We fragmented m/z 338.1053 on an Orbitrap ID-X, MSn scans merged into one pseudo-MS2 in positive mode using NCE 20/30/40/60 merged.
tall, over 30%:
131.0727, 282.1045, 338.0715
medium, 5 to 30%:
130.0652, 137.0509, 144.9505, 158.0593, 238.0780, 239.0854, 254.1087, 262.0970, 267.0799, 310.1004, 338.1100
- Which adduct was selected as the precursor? [M+H]+
- Anyone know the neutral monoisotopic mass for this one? 337.0975
- Candidate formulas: C12H15F4N5S (-1.2 ppm), C17H12FN5O2 (+1.5 ppm), C14H13F2N5O3 (-1.8 ppm), C9H13F6N5O2 (+2.0 ppm), C15H17FN3O3P (-3.4 ppm); 37 CHNOPSFCl formulas within 5 ppm
- Elemental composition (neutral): C17H12FN5O2
- Predicted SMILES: Cc1ccccc1NC(=O)c1nnn2c1c(=O)[nH]c1cc(F)ccc12
- Annotated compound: 7-FLUORO-N-(2-METHYLPHENYL)-4-OXO-4H,5H-[1,2,3]TRIAZOLO[1,5-A]QUINOXALINE-3-CARBOXAMIDE
